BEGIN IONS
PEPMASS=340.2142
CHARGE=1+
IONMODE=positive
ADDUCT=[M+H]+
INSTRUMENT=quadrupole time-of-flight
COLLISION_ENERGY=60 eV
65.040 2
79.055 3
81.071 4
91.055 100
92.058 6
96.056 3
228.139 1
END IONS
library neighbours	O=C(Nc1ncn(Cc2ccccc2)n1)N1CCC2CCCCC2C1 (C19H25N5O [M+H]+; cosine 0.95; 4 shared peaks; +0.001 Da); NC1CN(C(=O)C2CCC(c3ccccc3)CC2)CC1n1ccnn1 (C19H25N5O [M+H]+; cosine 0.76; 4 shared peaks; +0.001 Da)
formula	C19H25N5O
fragments	96.056 C4H6N3+, 91.055 C7H7+, 81.071 C6H9+
smiles	CC(NC(=O)C12CCCC1CN(Cc1ccccc1)C2)c1nc[nH]n1
